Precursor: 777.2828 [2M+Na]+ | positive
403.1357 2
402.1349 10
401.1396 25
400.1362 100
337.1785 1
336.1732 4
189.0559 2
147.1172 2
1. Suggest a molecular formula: C20H24FNO3S
2. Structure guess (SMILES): CC(C(=O)Nc1ccccc1F)S(=O)(=O)Cc1ccc(C(C)(C)C)cc1
3. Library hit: 2-[(4-tert-butylphenyl)methanesulfonyl]-N-(2-fluorophenyl)propanamide
4. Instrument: Bruker timsTOF Pro 2
5. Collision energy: 40 eV
6. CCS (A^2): 278.7
